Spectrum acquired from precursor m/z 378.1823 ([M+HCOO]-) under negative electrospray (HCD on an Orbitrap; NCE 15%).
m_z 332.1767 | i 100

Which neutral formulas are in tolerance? C21H23N3O (0.0 ppm), C15H28ClF4N (-1.6 ppm), C18H24FN3O2 (-3.5 ppm); 12 CHNOPSFCl formulas within 5 ppm. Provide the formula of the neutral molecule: C21H23N3O. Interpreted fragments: 332.1767 C21H22N3O-. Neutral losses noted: CH2O2 (formic acid from the adduct) to 332.1767. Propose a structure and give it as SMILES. Cc1ccc(C(=O)N2CCCC(c3nc4ccccc4[nH]3)C2)cc1C.
